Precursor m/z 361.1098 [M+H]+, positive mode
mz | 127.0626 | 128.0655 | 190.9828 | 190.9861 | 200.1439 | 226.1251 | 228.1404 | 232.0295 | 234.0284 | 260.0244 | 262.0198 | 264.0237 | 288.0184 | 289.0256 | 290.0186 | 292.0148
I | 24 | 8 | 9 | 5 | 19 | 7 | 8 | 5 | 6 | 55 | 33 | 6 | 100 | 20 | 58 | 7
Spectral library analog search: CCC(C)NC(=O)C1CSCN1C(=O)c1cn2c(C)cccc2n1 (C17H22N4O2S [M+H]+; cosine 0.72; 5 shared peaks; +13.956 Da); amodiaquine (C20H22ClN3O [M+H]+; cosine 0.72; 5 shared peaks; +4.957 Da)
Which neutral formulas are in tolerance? C17H22F2O2S2 (-1.1 ppm), C11H18F6O6 (+4.9 ppm), C16H22Cl2N2O3 (+4.9 ppm), C12H17F5N4OS (-5.0 ppm); 112 CHNOPSFCl formulas within 10 ppm
What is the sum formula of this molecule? C16H22Cl2N2O3
Resolved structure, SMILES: CC(Oc1ccc(Cl)cc1Cl)C(=O)N(C)CC(=O)NC(C)(C)C
State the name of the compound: N-[(tert-butylcarbamoyl)methyl]-2-(2,4-dichlorophenoxy)-N-methylpropanamide
Instrument: Bruker timsTOF Pro 2
Energy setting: 20 eV
